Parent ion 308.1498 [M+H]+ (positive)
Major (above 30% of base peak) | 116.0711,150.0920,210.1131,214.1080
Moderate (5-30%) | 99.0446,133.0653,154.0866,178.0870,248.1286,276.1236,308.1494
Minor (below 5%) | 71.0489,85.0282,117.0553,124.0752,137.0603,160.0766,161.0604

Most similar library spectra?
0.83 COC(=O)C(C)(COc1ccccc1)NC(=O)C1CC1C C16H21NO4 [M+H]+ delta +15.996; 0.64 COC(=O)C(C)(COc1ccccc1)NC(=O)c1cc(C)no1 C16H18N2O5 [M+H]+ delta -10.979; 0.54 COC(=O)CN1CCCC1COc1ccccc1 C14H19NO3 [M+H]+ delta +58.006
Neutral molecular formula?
C16H21NO5
Main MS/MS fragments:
214.1080 C10H16NO4+; 210.1131 C11H16NO3+; 150.0920 C9H12NO+; 133.0653 C9H9O+; 116.0711 C5H10NO2+
Tentative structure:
COC(=O)C(C)(COc1ccccc1)NC(=O)C1CCOC1
Instrument:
Bruker timsTOF Pro 2
Collision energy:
20 eV
CCS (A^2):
169.0
